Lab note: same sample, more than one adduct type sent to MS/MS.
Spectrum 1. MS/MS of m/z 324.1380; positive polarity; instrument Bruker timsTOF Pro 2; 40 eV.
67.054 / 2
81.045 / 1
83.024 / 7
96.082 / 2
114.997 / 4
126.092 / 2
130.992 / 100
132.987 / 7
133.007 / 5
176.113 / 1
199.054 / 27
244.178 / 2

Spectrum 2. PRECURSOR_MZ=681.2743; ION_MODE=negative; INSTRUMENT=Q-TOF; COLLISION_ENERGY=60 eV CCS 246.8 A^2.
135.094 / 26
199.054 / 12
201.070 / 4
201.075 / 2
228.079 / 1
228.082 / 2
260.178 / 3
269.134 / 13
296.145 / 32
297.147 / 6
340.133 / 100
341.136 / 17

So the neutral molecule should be 341.1413 from 324.1380 as [M+H-H2O]+, 341.1408 from 681.2743 as [2M-H]-.
{"formula": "C15H23N3O4S", "fragments": "from the [2M-H]- precursor, 340.133 C15H22N3O4S-, 201.070 C8H13N2O2S-, 199.054 C8H11N2O2S-, 135.094 C8H11N2-", "smiles": "C1CCC(CC(=O)O)CN1S(=O)(=O)c1cnn(C2CCCC2)c1", "name": "2-{1-[(1-cyclopentyl-1H-pyrazol-4-yl)sulfonyl]piperidin-3-yl}acetic acid"}
